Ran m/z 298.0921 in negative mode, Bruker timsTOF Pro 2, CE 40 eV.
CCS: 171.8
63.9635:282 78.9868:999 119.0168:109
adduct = [M-H]-
candidate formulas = C14H18FNO3S (+0.8 ppm), C14H16ClF2N3 (-2.4 ppm), C9H21N3O4S2 (+6.8 ppm), C14H15F2NO4 (+8.2 ppm); 34 CHNOPSFCl formulas within 10 ppm
formula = C14H18FNO3S
fragments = 119.0168 C4H7O2S-; 78.9868 CH3O2S-; 63.9635 O2S-
smiles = c1(F)c(C)cc(C(=O)NCC2(S(C)(=O)=O)CC2)cc1C
name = 4-fluoro-N-[(1-methanesulfonylcyclopropyl)methyl]-3,5-dimethylbenzamide
